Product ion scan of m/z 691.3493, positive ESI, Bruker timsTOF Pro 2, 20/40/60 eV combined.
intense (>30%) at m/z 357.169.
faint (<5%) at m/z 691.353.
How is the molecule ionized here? [2M+Na]+. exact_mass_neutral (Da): 334.1794. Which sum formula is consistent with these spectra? C20H22N4O. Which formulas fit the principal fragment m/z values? 357.169 C20H22N4NaO+.
